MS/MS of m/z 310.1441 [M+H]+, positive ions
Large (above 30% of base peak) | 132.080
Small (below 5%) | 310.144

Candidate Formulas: C19H19NO3 (+1.1 ppm), C7H19F4N7S (+3.1 ppm), C14H20ClN5O (+3.8 ppm); 16 CHNOPSFCl formulas within 5 ppm
Formula: C19H19NO3
Fragments: 132.080 C9H10N+
Smiles: O=C(CCN1Cc2ccccc2C1)c1ccc2c(c1)OCCO2
Instrument: Orbitrap ID-X
Collision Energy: NCE 20
